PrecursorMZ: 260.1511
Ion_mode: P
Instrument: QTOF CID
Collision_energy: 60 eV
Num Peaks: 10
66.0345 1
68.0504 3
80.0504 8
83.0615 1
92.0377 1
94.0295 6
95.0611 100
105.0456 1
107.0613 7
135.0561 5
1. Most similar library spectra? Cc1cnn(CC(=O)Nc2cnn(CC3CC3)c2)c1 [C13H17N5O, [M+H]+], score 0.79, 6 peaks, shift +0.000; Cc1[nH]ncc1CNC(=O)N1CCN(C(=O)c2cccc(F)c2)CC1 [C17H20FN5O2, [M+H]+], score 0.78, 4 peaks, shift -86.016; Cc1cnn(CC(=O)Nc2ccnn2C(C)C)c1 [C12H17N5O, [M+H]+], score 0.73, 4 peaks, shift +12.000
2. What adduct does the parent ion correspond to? [M+H]+
3. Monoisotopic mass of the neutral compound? 259.1433
4. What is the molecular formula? C13H17N5O
5. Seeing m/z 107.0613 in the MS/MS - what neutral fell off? C7H11N3O
6. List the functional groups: amide; pyrazole; pyrimidine
7. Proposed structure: Cc1ncc(C(=O)N(C)Cc2cnn(C)c2)c(C)n1
8. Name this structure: N,2,4-trimethyl-N-[(1-methyl-1H-pyrazol-4-yl)methyl]pyrimidine-5-carboxamide
